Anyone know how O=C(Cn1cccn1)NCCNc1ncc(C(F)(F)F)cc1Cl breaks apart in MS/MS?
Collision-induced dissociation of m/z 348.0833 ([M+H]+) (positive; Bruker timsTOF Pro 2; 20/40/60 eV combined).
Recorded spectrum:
<mz>72.0444 81.0448 109.0399 152.0534 152.0824 177.0032 196.0144 197.0100 223.0252 250.0357 262.0359 328.0773 348.0837</mz>
<i>213 999 124 191 714 193 128 106 916 209 92 715 631</i>
Collision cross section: 174.5
